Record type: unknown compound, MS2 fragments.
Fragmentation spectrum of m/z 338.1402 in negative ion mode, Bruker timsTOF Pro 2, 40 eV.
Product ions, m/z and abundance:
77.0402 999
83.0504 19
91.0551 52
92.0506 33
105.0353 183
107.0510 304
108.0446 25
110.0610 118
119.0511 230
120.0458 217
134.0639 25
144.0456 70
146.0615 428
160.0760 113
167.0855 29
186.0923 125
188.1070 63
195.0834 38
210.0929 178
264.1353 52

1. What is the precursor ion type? [M-H]-
2. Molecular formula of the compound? C20H21NO4
3. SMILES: O=C(O)c1ccc(C(=O)N2CCC(COCc3ccccc3)C2)cc1
